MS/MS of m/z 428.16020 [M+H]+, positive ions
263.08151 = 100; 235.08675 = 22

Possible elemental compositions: C23H23F2N3OS (-0.2 ppm), C17H31ClFN3O2S2 (-0.2 ppm), C25H21N3O4 (-0.7 ppm), C13H29F3N3O5PS (+2.7 ppm); 92 CHNOPSFCl formulas within 5 ppm
What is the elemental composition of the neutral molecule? C25H21N3O4
Major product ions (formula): 263.08151 C16H11N2O2+, 235.08675 C15H11N2O+
Annotation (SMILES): c1cccc2c(-c3ccc(=O)n(CC(=O)NC(Cc4ccccc4)C(=O)O)n3)cccc12
MS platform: Orbitrap ID-X
CE: NCE 20
